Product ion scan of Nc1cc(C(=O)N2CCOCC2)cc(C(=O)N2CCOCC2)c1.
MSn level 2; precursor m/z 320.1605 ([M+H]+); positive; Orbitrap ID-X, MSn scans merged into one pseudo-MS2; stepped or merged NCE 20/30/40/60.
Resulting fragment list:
strong (>30%): 233.0920 [C12H13N2O3+]
medium (5-30%): 63.0228 65.0385 70.0286 [C3H4NO+] 86.0599 [C4H8NO+] 90.0338 [C6H4N+] 92.0494 [C6H6N+] 106.0650 [C7H8N+] 118.0286 [C7H4NO+] 120.0443 [C7H6NO+] 134.0599 148.0392 [C8H6NO2+] 161.0709 [C9H9N2O+] 177.1023 [C10H13N2O+] 205.0972 [C11H13N2O2+] 320.1605 [C16H22N3O4+]
